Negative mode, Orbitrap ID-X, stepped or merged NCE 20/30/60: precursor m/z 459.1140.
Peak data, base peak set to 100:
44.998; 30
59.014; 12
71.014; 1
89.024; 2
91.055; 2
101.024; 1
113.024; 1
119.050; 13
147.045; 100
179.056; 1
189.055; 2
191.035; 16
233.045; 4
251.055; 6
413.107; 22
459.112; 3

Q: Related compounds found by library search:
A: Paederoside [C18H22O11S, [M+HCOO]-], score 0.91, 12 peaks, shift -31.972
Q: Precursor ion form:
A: [M+HCOO]-
Q: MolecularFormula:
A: C18H22O11
Q: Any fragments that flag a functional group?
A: 59.014 = acetate or sugar cross-ring ion
Q: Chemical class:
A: Carbohydrates and carbohydrate conjugates
Q: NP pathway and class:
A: Terpenoids > Monoterpenoids > Iridoids monoterpenoids
Q: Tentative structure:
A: CC(=O)OCC1=CC2OC(=O)C3=COC(OC4OC(CO)C(O)C(O)C4O)C1C32
Q: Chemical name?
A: Asperuloside
Q: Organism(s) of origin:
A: Morinda citrifolia, Paederia scandens and others
